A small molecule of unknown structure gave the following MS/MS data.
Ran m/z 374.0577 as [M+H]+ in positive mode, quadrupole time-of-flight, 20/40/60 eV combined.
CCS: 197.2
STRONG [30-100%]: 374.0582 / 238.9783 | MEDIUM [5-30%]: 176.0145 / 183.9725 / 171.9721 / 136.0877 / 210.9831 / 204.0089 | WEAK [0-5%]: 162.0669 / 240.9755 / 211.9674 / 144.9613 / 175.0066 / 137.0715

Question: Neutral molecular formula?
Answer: C17H13Cl2N5O
Question: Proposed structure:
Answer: c1nc(C2CC2)ncc1NC(=O)c1cnn(-c2ccc(Cl)cc2Cl)c1
